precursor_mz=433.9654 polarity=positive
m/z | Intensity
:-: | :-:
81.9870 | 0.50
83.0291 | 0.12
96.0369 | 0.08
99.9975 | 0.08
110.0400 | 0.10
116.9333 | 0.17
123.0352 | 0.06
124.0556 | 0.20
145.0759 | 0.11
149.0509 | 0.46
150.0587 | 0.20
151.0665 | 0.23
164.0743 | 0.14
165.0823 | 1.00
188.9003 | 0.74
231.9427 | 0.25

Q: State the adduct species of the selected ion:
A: [M+H]+
Q: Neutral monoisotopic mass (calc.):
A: 432.9566
Q: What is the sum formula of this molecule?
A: C14H13BrFN3O3S2
Q: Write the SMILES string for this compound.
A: CN1c2ccc(F)cc2N(CCNC(=O)c2cc(Br)cs2)S1(=O)=O
Q: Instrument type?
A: Orbitrap ID-X, MSn scans merged into one pseudo-MS2
Q: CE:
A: NCE 20/30/40/60 merged
